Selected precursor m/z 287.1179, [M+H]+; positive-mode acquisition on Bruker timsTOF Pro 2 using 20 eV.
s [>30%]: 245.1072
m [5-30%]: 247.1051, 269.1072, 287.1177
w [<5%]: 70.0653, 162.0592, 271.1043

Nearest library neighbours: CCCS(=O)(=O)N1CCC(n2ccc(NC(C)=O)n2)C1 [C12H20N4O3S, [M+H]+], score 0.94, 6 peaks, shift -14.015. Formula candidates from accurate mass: C11H18N4O3S (+2.3 ppm), C10H23ClN2O3S (-4.1 ppm), C7H17F2N6O2P (-4.3 ppm), C17H19O2P (-5.7 ppm); 32 CHNOPSFCl formulas within 10 ppm. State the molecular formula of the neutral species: C11H18N4O3S. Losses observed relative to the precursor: H2O (water) to 269.1072, C2H2O (ketene) to 245.1072. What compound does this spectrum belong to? N-{1-[1-(ethanesulfonyl)pyrrolidin-3-yl]-1H-pyrazol-3-yl}acetamide. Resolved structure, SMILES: CCS(=O)(=O)N1CCC(n2ccc(NC(C)=O)n2)C1.
